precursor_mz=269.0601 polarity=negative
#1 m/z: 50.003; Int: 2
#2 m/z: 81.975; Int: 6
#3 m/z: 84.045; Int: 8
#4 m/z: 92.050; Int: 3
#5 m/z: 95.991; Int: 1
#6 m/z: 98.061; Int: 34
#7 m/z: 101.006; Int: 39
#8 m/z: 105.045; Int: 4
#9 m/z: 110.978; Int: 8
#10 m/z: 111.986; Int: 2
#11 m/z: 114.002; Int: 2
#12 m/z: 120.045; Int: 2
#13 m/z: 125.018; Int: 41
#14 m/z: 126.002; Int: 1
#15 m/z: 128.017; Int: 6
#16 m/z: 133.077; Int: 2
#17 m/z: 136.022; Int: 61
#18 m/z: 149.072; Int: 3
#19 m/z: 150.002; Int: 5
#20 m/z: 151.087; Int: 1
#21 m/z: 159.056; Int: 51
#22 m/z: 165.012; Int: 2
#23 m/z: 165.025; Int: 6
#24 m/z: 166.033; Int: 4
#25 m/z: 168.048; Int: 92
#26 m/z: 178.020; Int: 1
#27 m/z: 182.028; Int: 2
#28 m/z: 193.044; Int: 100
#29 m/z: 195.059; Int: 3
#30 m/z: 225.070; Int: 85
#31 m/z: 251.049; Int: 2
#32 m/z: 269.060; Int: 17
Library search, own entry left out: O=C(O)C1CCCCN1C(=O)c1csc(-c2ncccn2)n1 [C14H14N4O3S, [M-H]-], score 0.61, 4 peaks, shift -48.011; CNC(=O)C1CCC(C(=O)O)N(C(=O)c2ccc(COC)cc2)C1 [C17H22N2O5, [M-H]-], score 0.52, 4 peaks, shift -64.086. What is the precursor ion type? [M-H]-. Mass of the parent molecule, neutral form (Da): 270.0674. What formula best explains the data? C11H14N2O4S. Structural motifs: carboxylic acid, amide, methoxy. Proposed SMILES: COc1nscc1CN(C)C(=O)C1(C(=O)O)CC1. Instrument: Orbitrap ID-X. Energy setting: 20% (normalized).
